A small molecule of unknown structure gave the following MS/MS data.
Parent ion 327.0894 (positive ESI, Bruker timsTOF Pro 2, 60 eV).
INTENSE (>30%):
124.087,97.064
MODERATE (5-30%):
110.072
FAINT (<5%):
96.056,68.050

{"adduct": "[M+H]+", "formula": "C14H13F3N4S", "smiles": "CCn1c(C)nnc1CSc1ccc(C#N)c(C(F)(F)F)c1"}
